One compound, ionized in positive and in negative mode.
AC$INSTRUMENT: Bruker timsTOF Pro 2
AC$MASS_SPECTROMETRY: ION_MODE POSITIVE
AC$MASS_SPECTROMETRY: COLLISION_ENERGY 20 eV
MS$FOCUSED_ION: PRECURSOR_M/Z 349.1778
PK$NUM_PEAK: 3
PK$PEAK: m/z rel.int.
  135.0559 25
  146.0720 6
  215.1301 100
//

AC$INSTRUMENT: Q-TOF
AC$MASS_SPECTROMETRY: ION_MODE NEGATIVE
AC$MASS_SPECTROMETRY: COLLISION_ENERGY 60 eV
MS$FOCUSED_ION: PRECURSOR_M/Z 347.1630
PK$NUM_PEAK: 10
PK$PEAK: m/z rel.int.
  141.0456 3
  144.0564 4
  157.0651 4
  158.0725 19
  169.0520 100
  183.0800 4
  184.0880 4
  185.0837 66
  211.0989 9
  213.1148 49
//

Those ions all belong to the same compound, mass 348.1705 from 349.1778 as [M+H]+; 348.1703 from 347.1630 as [M-H]-.
From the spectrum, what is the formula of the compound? C19H20N6O
What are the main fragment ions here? from the [M-H]- precursor, 213.1148 C12H13N4-, 211.0989 C12H11N4-, 185.0837 C10H9N4-, 169.0520 C9H5N4-, 158.0725 C9H8N3-
Top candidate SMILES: Cc1cc(NC(=O)N2CCCC2c2nc(-c3ccccc3)n[nH]2)ccn1
Putative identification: N-(2-methylpyridin-4-yl)-2-(3-phenyl-1H-1,2,4-triazol-5-yl)pyrrolidine-1-carboxamide
